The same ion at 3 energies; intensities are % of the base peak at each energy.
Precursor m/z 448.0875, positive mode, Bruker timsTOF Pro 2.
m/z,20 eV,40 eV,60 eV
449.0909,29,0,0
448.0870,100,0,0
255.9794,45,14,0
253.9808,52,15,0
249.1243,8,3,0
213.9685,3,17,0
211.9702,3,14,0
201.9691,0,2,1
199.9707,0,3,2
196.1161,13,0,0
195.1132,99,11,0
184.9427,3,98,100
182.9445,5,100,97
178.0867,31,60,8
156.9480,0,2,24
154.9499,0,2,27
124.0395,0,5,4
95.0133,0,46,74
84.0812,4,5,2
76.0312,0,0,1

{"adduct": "[M+H]+", "fragments": "253.9808 C10H9BrNO2+, 211.9702 C8H7BrNO+, 195.1132 C10H15N2O2+, 182.9445 C7H4BrO+, 178.0867 C10H12NO2+, 154.9499 C6H4Br+, 95.0133 C5H3O2+", "formula": "C20H22BrN3O4", "smiles": "O=C(CCNC(=O)c1ccc(Br)cc1)NC1CCN(C(=O)c2ccoc2)CC1", "name": "3-[(4-bromophenyl)formamido]-N-[1-(furan-3-carbonyl)piperidin-4-yl]propanamide"}
